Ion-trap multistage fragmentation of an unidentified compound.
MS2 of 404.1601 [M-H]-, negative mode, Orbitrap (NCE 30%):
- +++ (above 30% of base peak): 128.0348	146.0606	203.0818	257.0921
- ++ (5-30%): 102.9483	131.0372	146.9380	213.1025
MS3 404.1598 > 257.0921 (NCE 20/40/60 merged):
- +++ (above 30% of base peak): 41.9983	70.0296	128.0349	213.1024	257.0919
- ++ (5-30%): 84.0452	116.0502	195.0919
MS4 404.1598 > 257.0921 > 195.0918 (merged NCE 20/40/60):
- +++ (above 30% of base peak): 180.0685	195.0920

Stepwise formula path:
C23H22N3O4- -(C9H9NO)-> C14H13N2O3- -(CH2O3)-> C13H11N2-
formula	C23H23N3O4
smiles	COc1ccc2c(ccn2CCC(=O)NC(Cc2c[nH]c3ccccc23)C(=O)O)c1
